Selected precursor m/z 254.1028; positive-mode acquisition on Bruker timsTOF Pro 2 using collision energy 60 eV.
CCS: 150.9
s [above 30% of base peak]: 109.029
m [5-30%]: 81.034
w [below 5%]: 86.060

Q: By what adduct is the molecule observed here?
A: [M+H]+
Q: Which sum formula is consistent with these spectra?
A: C12H15NO5
Q: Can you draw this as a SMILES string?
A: c1cc(C)c(C(=O)N2CCOCC2CC(=O)O)o1
